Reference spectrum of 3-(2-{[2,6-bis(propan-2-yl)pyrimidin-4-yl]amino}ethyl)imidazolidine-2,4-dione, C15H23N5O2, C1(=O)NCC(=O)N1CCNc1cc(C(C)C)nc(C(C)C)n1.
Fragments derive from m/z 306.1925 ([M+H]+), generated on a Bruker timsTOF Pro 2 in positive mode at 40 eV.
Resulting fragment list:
Abundant (over 30%): [180.1502,290.1623,306.1929]
Less abundant (5 to 30%): [99.0562,127.0510,164.1263,165.1274,178.1350,206.1660,249.1721,276.1467,291.1692]
